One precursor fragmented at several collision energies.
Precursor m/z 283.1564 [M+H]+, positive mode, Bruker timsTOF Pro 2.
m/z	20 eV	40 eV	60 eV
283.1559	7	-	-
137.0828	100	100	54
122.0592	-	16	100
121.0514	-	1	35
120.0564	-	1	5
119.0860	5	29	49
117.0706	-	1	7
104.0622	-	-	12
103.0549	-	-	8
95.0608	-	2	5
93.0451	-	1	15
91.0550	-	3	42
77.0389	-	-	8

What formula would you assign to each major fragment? 137.0828 C6H9N4+; 121.0514 C5H5N4+; 119.0860 C9H11+; 104.0622 C8H8+; 93.0451 C5H5N2+; 91.0550 C7H7+
Elemental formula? C16H18N4O
Resolved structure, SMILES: Cc1ccc(CC(=O)Nc2c(C#N)c(C)nn2C)cc1C
